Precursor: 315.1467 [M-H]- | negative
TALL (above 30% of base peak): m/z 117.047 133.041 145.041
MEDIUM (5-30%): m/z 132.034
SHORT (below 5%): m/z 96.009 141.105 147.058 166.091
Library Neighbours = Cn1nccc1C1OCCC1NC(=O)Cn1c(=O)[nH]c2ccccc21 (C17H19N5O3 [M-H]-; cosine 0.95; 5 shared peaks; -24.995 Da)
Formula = C16H20N4O3
Groups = amide, benzene ring, imidazole
Smiles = NC(=O)CN(C(=O)Cn1c(=O)[nH]c2ccccc21)C1CCCC1
Instrument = Bruker timsTOF Pro 2
Collision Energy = 60 eV
Ccs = 170.3
